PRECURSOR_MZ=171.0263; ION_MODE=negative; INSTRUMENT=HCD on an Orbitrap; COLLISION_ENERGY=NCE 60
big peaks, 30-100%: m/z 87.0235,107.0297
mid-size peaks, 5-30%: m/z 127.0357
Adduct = [M-H]-
Formula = C8H6F2O2
Smiles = c1(CC(=O)O)ccc(F)c(F)c1
Name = 3,4-Difluorophenylacetic acid
